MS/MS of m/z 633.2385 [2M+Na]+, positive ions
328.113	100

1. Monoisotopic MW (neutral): 305.1239
2. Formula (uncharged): C14H18F3NO3
3. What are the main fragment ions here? 328.113 C14H18F3NNaO3+
4. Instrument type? Bruker timsTOF Pro 2
5. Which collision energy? 20 eV
6. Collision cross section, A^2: 250.5
